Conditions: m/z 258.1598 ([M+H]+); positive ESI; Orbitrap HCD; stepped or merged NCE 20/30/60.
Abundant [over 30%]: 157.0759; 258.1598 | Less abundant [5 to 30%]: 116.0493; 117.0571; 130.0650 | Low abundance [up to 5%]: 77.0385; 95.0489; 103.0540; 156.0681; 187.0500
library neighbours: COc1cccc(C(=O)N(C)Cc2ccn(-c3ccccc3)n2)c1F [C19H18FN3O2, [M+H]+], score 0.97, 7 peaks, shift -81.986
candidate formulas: C15H19N3O (-1.1 ppm), C7H21ClFN7 (-2.2 ppm), C10H19F4N3 (+3.9 ppm), C8H16FN9 (+4.9 ppm)
formula: C15H19N3O
smiles: OC1CCN(Cc2ccn(-c3ccccc3)n2)CC1
